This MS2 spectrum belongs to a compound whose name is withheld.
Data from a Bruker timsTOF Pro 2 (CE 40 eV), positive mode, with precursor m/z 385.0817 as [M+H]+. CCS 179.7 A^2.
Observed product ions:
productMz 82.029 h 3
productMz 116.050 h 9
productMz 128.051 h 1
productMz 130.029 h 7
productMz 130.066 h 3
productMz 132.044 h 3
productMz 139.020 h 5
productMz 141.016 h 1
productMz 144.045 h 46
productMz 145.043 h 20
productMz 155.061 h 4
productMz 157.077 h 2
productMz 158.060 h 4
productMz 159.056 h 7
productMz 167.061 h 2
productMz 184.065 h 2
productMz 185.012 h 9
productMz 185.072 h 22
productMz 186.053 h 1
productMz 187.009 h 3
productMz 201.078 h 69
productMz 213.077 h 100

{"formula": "C17H13ClN6O3", "smiles": "Cn1c(=O)c2ccccc2n2c(CNc3ccc(Cl)c([N+](=O)[O-])c3)nnc12"}
